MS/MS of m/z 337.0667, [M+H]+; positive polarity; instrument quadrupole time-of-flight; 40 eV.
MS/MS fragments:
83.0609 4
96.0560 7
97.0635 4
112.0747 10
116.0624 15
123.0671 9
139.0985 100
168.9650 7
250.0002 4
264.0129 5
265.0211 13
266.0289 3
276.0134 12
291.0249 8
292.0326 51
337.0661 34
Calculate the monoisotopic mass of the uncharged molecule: 336.0586. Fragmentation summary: 291.0249 C12H12BrN4+, 276.0134 C12H11BrN3+, 168.9650 C7H6Br+, 139.0985 C6H11N4+, 123.0671 C5H7N4+, 116.0624 C9H8+, 96.0560 C4H6N3+. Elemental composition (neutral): C14H17BrN4O. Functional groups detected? aniline nitrogen, benzene ring, morpholine, aryl bromide. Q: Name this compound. 2-(4-bromophenyl)-4-(4,5-dimethyl-4H-1,2,4-triazol-3-yl)morpholine. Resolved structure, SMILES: Cc1nnc(N2CCOC(c3ccc(Br)cc3)C2)n1C.
